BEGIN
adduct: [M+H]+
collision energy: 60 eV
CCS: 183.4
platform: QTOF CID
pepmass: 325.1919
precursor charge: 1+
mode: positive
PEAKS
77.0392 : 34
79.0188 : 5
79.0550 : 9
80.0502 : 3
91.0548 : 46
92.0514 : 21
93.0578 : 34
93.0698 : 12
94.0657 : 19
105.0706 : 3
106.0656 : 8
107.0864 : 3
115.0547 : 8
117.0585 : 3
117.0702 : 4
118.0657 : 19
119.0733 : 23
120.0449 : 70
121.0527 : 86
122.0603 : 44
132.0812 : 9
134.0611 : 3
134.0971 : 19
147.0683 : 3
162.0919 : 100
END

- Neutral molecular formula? C20H24N2O2
- What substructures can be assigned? amide; methoxy; benzene ring
- Library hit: 1-cyclopropyl-N-[1-(3-methoxyphenyl)cyclopropyl]-2,5-dimethyl-1H-pyrrole-3-carboxamide
- Resolved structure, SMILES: c1(C)c(C(=O)NC2(c3cccc(OC)c3)CC2)cc(C)n1C1CC1
